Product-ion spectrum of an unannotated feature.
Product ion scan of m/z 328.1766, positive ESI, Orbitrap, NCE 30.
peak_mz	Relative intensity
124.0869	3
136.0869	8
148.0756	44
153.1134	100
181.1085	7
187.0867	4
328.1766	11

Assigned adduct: [M+H]+. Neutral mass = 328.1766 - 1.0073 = 327.1693 Da.
The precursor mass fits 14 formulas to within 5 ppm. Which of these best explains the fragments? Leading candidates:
C17H21N5O2 -0.6 ppm, 100%
C12H22ClN9 +2.0 ppm, 100%
C12H21F4N5O +3.4 ppm, 62%
C14H22FN5O3 -4.1 ppm, 97%
C17H21N5O2 or C12H22ClN9? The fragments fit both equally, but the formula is C17H21N5O2 (-0.6 ppm, RDBE 10).
Top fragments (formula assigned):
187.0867 C11H11N2O+, loss of C6H11N3O
181.1085 C8H13N4O+, loss of C9H9NO
153.1134 C7H13N4+, loss of C10H9NO2
148.0756 C9H10NO+, loss of C8H12N4O
136.0869 C7H10N3+, loss of C10H12N2O2
Cleavage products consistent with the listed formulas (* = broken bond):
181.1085 *C(=O)NCc1nnc2n1CCCC2
153.1134 *NCc1nnc2n1CCCC2
148.0756 *C1NCCOc2ccccc21
136.0869 *Cc1nnc2n1CCCC2
Assigned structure c1(CNC(=O)C2NCCOc3ccccc32)nnc2n1CCCC2; molecular formula C17H21N5O2.
